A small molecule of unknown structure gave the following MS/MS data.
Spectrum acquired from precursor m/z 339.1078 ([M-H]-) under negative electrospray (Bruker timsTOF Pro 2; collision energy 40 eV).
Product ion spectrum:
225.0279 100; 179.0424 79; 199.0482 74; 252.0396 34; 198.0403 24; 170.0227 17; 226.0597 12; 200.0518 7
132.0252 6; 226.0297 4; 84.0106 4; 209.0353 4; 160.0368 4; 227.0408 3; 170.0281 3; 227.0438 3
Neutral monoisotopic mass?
340.1147
Looking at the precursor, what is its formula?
C15H14F3N4O2-
Dominant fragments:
252.0396 C11H5F3N3O-, 226.0597 C10H7F3N3-, 84.0106 C3H2NO2-
Give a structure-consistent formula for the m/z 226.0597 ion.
C10H7F3N3-
Assign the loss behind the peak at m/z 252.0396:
C4H9NO
Molecular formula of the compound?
C15H15F3N4O2
Calc. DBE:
9
Functional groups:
alcohol, urea, benzene ring, pyrrolidine, pyrazole, trifluoromethyl
Report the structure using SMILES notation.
O=C(Nc1cnn(-c2ccc(C(F)(F)F)cc2)c1)N1CCC(O)C1
